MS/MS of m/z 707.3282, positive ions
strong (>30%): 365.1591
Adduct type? [2M+Na]+. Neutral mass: 342.1692. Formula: C18H22N4O3. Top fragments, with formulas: 365.1591 C18H22N4NaO3+. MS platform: Bruker timsTOF Pro 2. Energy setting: 20 eV. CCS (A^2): 262.0.
